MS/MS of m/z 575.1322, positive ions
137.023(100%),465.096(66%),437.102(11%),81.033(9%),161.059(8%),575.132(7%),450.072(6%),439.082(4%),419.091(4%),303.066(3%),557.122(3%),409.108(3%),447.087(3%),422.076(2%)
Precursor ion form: [M+H-H2O]+. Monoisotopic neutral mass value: 592.1369. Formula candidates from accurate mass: C18H30ClFN6O11S (-1.8 ppm), C22H25ClN10O6S (-2.2 ppm), C34H24O10 (-2.5 ppm), C19H28N8O10S2 (-2.5 ppm); 468 CHNOPSFCl formulas within 5 ppm. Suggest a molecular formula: C34H24O10. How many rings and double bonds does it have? 23. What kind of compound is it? Phenylpropanoids and polyketides / 2-arylbenzofuran flavonoids. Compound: Mulberrofuran q. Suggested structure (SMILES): CC12CC(c3ccc(O)cc3O1)C13OC1(c1ccc(O)cc1O)Oc1cc(-c4cc5ccc(O)cc5o4)cc(O)c1C3C2=O. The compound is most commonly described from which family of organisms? Moraceae. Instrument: Orbitrap ID-X. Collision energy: NCE 15/20/60 merged.
